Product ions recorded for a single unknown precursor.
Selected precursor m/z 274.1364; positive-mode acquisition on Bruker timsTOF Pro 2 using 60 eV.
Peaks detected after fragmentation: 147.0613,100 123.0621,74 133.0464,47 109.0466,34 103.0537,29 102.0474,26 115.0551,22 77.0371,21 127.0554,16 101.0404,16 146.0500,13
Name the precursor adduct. [M+H]+
What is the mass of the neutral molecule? 273.1277
What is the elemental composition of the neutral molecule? C15H16FN3O
Translate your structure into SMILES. Cc1cc(C(NC(=O)c2cn[nH]c2)C2CC2)ccc1F
